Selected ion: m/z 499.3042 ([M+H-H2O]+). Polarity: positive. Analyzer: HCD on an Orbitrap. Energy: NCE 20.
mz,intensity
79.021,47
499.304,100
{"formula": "C30H44O7", "precursor_ion": "C30H43O6+"}
